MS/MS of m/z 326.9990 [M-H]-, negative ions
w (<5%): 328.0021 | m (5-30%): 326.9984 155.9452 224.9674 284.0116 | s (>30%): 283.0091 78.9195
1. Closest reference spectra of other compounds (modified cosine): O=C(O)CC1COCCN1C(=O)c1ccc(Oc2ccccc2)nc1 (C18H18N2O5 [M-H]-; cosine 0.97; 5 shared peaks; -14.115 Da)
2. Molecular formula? C12H13BrN2O4
3. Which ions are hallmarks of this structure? 78.9195 = bromide
4. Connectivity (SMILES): O=C(O)CC1COCCN1C(=O)c1cncc(Br)c1
5. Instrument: Bruker timsTOF Pro 2
6. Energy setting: 20/40/60 eV combined
7. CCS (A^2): 164.8
